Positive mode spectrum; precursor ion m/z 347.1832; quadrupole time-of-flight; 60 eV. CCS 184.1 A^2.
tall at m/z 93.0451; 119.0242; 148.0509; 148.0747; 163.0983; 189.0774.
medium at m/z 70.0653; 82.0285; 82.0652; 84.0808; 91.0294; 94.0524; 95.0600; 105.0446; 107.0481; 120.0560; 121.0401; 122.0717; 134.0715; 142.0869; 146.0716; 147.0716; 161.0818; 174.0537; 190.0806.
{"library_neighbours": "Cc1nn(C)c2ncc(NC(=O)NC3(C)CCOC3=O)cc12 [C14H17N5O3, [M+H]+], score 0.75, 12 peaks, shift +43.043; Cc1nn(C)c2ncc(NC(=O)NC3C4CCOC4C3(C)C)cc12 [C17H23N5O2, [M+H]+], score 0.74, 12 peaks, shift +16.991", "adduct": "[M+H]+", "formula": "C16H22N6O3", "rdbe": "9", "smiles": "COC(=O)N1CCCC(NC(=O)Nc2cnc3c(c2)c(C)nn3C)C1"}
